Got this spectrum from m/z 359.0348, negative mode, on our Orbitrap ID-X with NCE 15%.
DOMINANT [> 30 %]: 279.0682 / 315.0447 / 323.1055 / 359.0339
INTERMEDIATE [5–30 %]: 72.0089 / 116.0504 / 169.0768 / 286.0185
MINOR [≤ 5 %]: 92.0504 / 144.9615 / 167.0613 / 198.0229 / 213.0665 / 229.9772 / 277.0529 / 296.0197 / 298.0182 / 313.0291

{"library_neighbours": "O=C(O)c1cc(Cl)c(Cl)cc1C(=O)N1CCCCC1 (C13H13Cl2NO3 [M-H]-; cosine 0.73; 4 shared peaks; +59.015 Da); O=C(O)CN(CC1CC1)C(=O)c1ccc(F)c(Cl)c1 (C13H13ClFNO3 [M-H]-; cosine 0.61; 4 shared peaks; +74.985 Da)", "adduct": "[M-H]-", "formula": "C18H14Cl2N2O2", "fragments": "315.0447 C17H13Cl2N2-; 279.0682 C17H12ClN2-; 169.0768 C11H9N2-", "neutral_losses": "CO2 (carbon dioxide) to 315.0447", "class": "Alkaloids and derivatives > Harmala alkaloids", "groups": "carboxylic acid, secondary amine, benzene ring, indole, aryl chloride", "name": "GNF-Pf-4188", "smiles": "O=C(O)C1Cc2c([nH]c3ccccc23)C(c2ccc(Cl)cc2Cl)N1"}
